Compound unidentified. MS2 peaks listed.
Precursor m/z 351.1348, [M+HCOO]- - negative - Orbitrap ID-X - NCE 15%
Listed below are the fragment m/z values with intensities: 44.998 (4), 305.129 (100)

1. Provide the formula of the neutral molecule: C19H18N2O2
2. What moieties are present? amide; alcohol; benzene ring; indole
3. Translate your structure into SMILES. O=C(Cc1c[nH]c2ccccc12)NC1c2ccccc2CC1O
